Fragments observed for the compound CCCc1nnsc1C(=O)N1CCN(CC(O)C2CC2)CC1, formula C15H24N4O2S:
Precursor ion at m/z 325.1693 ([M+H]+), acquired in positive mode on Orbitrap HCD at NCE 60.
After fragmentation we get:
41.039 : 31.8 C3H5+
43.054 : 31.9 C3H7+
56.049 : 33.3 C3H6N+
65.038 : 37.0 C5H5+
83.060 : 45.5 C4H7N2+
97.076 : 31.8 C5H9N2+
127.021 : 100.0
151.123 : 27.6 C9H15N2+
